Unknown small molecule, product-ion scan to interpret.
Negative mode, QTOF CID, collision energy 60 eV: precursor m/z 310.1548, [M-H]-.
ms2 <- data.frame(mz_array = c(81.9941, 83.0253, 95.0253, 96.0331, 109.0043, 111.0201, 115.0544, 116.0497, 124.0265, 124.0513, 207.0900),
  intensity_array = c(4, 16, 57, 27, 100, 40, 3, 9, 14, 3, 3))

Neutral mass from [M-H]-: 310.1548 + 1.0073 = 311.1621 Da.
Accurate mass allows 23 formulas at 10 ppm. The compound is C18H21N3O2 (-4.2 ppm, 10 rings plus double bonds).
Major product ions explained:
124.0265 C5H4N2O2-, loss of C13H16N
116.0497 C8H6N-, loss of C10H14N2O2
111.0201 C4H3N2O2-, loss of C14H17N
109.0043 C4HN2O2-, loss of C14H19N
96.0331 C4H4N2O-, loss of C14H16NO
95.0253 C4H3N2O-, loss of C14H17NO
83.0253 C3H3N2O-, loss of C15H17NO
Fragment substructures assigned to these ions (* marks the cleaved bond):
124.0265 *C(=O)Nc1conc1C
111.0201 *C(=O)Nc1conc1*
109.0043 *C(=O)Nc1conc1*
96.0331 *Nc1conc1C
Hit: N-(3-methyl-1,2-oxazol-4-yl)-1-phenyl-2-azaspiro[3.4]octane-2-carboxamide, C18H21N3O2, Cc1nocc1NC(=O)N1CC2(CCCC2)C1c1ccccc1
